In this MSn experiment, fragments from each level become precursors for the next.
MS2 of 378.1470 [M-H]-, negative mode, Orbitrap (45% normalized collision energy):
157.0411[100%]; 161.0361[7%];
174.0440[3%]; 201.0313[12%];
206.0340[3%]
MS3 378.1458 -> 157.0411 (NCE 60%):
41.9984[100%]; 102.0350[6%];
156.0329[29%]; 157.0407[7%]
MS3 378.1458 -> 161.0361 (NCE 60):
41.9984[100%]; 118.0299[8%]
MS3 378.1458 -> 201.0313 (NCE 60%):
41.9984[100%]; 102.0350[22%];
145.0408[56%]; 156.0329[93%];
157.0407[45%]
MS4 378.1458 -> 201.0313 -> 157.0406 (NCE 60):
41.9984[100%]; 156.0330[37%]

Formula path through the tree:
C21H20N3O4- -(C12H15NO3)-> C9H5N2O-
C21H20N3O4- -(C13H15NO2)-> C8H5N2O2-
C21H20N3O4- -(C11H15NO)-> C10H5N2O3- -(CO2)-> C9H5N2O-
- Give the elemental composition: C21H21N3O4
- Best-matching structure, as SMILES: COc1ccc(C2CCCN2C(=O)Cn2c(=O)[nH]c3ccccc3c2=O)cc1
